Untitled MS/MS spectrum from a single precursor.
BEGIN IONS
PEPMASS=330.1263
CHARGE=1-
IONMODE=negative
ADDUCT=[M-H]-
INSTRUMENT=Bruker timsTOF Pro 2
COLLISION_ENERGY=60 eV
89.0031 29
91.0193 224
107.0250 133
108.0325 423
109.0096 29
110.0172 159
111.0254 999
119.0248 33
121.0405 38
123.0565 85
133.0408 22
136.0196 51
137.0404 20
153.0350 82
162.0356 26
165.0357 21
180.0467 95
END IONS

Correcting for [M-H]-, the parent compound comes out at 330.1263 + 1.0073 = 331.1336 Da.
Elemental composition C17H18FN3O3 (+1.1 ppm, RDBE 10), picked from 55 formulas within 10 ppm.
Can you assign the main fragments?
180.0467 C9H7FNO2-, loss of C8H10N2O
123.0565 C6H7N2O-, loss of C11H10FNO2
121.0405 C6H5N2O-, loss of C11H12FNO2
111.0254 C6H4FO-, loss of C11H13N3O2
108.0325 C5H4N2O-, loss of C12H13FNO2
107.0250 C5H3N2O-, loss of C12H14FNO2
91.0193 C6H3O-, loss of C11H14FN3O2
Assigned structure COc1ccnc(N2CCN(C(=O)c3ccc(F)cc3O)CC2)c1; molecular formula C17H18FN3O3.
